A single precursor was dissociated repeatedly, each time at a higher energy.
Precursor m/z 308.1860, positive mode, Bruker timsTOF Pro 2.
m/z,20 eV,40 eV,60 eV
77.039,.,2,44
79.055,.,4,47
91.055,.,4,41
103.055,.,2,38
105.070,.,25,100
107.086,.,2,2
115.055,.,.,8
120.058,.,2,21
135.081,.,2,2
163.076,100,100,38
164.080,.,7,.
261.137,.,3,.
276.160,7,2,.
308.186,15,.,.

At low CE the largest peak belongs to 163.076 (C10H11O2+); by high CE, 105.070 (C8H9+) is largest.
ADDUCT: [M+H]+
FRAGMENTS: 163.076 C10H11O2+; 120.058 C8H8O+; 105.070 C8H9+; 103.055 C8H7+; 91.055 C7H7+; 79.055 C6H7+; 77.039 C6H5+
FORMULA: C17H25NO4
SMILES: c1c(C(=O)N2CC(OC)CC2COC)cc(C)c(OC)c1C
